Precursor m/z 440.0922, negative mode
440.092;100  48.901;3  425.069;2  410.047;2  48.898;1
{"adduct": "[M-H]-", "candidate_formulas": "C21H19N3O6S (0.0 ppm), C14H19N9O4S2 (-1.5 ppm), C13H18ClF2N7O6 (+4.4 ppm); 133 CHNOPSFCl formulas within 5 ppm", "formula": "C21H19N3O6S", "smiles": "COc1ccc(OC)c(NS(=O)(=O)c2ccc3c(c2)C(=O)N(C)c2ncccc2O3)c1", "instrument": "Orbitrap ID-X", "collision_energy": "NCE 20"}
